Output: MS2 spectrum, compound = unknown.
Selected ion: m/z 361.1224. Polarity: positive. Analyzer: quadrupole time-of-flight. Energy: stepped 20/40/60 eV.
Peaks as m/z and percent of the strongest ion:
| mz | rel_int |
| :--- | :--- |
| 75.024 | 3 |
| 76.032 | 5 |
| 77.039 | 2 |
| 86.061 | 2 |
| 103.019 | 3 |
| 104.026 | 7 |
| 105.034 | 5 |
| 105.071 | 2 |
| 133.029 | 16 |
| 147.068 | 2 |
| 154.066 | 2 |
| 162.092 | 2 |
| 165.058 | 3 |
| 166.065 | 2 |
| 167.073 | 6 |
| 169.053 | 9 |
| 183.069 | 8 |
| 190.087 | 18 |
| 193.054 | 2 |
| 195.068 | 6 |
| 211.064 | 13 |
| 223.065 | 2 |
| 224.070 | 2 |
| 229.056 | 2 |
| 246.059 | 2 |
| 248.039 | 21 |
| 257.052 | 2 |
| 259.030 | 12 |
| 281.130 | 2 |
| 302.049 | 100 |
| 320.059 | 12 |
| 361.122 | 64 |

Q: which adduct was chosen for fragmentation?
[M+H]+
Computed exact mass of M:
360.1144
Give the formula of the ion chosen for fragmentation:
C18H21N2O4S+
Formula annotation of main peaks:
302.049 C15H12NO4S+; 190.087 C11H12NO2+; 133.029 C8H5O2+; 105.034 C7H5O+; 104.026 C7H4O+; 103.019 C7H3O+; 76.032 C6H4+; 75.024 C6H3+
Formula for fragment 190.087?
C11H12NO2+
What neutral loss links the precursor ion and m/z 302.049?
C3H9N
Characteristic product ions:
105.034 = benzoyl, 77.039 = phenyl
Proposed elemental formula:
C18H20N2O4S
Determine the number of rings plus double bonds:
10
Groups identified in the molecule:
amide; sulfone; benzene ring
Structure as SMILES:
c1cc(NC(=O)c2cccc(C(=O)N(C)CC)c2)ccc1S(C)(=O)=O
